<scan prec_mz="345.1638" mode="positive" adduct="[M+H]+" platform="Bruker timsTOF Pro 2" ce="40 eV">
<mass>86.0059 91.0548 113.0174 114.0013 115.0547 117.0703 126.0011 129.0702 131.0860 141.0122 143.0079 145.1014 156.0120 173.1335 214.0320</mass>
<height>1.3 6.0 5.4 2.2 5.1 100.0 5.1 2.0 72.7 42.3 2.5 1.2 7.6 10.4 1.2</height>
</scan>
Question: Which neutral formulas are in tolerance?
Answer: C19H24N2O2S (+2.0 ppm), C16H20N6O3 (-9.2 ppm), C16H25F5S (-9.3 ppm); 64 CHNOPSFCl formulas within 10 ppm
Question: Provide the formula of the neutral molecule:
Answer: C19H24N2O2S
Question: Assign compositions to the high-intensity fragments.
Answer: 173.1335 C13H17+, 156.0120 C6H6NO2S+, 141.0122 C5H5N2OS+, 131.0860 C10H11+, 117.0703 C9H9+
Question: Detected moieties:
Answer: amide, methoxy, benzene ring, thiazole
Question: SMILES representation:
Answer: COCc1ncsc1C(=O)NC1CC(C)(C)CCc2ccccc21
Question: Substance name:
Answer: N-{7,7-dimethyl-6,7,8,9-tetrahydro-5H-benzo[7]annulen-5-yl}-4-(methoxymethyl)-1,3-thiazole-5-carboxamide
